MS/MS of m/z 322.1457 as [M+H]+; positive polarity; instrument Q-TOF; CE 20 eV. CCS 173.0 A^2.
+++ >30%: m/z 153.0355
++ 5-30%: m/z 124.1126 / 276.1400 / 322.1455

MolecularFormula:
C17H20FNO4
From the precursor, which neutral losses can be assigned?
CH2O2 (formic acid (or H2O + CO)) to 276.1400
Structural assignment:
COc1ccc(C(=O)N2C(C(=O)O)CC3CCCCC32)cc1F
